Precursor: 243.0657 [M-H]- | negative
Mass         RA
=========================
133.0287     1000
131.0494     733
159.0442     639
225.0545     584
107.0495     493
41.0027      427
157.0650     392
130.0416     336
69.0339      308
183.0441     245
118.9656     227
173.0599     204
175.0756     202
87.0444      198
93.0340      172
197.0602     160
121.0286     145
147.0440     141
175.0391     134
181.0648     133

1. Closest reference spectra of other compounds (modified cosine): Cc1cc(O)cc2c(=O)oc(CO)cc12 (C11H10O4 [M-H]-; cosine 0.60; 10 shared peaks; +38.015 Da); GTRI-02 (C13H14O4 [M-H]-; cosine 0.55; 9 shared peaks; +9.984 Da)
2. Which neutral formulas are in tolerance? C6H16N2O6S (+0.3 ppm), C12H14F2OS (-1.5 ppm), C14H12O4 (-2.4 ppm), C15H13FS (+3.2 ppm), C5H11F3N6S (+4.8 ppm); 10 CHNOPSFCl formulas within 5 ppm
3. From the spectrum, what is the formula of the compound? C14H12O4
4. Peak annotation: 225.0545 C14H9O3-; 197.0602 C13H9O2-; 133.0287 C8H5O2-; 107.0495 C7H7O-; 93.0340 C6H5O-
5. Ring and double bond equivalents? 9
6. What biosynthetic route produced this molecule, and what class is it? Shikimates and Phenylpropanoids > Stilbenoids
7. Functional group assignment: phenol, benzene ring
8. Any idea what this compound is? Gnetol
9. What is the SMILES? Oc1cc(O)cc(C=Cc2c(O)cccc2O)c1
10. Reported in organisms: Gnetum ula, Gnetum montanum, Gnetum klossii, Gnetum hainanense and others
11. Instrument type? Orbitrap ID-X
12. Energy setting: 60% (normalized)
